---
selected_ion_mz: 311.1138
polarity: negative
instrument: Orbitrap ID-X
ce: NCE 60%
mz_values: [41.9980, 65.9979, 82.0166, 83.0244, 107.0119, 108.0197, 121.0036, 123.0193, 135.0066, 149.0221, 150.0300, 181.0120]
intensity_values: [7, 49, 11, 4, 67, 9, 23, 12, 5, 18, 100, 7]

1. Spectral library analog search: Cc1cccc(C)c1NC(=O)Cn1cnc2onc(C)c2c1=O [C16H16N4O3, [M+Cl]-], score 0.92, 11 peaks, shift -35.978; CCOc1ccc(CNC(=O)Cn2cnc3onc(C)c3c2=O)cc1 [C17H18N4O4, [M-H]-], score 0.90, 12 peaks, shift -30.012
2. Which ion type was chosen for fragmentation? [M-H]-
3. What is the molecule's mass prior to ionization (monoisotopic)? 312.1222
4. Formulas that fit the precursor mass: C13H20ClF3N2O (-1.8 ppm), C14H18F2N4S (-3.0 ppm), C16H16N4O3 (-3.7 ppm), C14H15F3N4O (+4.1 ppm); 23 CHNOPSFCl formulas within 5 ppm
5. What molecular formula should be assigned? C16H16N4O3
6. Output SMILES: CCc1ccc(NC(=O)Cn2cnc3onc(C)c3c2=O)cc1
7. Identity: N-(4-ETHYLPHENYL)-2-{3-METHYL-4-OXO-4H,5H-[1,2]OXAZOLO[5,4-D]PYRIMIDIN-5-YL}ACETAMIDE
